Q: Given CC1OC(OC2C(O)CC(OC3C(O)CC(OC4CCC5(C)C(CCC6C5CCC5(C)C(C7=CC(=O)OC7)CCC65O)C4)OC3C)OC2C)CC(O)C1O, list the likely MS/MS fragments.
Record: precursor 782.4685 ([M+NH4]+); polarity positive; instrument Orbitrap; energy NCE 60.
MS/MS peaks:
above 30% of base peak | 69.0332 [C4H5O+], 79.0537 [C6H7+], 95.0486 [C6H7O+], 97.0644 [C6H9O+]
